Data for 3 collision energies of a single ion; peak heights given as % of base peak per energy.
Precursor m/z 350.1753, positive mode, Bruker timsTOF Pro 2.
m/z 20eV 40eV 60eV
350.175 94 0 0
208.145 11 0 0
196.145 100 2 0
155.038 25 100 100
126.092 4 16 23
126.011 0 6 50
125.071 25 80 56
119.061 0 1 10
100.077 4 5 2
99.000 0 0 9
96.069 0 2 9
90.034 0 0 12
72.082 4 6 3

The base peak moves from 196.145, C10H18N3O+, at the lowest energy to 155.038, C7H8ClN2+, at the highest.
What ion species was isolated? [M+H]+. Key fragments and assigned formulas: 208.145 C11H18N3O+, 196.145 C10H18N3O+, 155.038 C7H8ClN2+, 126.092 C7H12NO+, 126.011 C6H5ClN+, 125.071 C6H9N2O+, 90.034 C6H4N+. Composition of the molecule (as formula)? C17H24ClN5O. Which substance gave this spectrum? 3-chloro-N-{[(2S,3S)-4-ethyl-3-(1-methyl-1H-pyrazol-5-yl)morpholin-2-yl]methyl}-4-methylpyridin-2-amine. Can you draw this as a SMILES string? CCN1CCOC(CNc2nccc(C)c2Cl)C1c1ccnn1C.
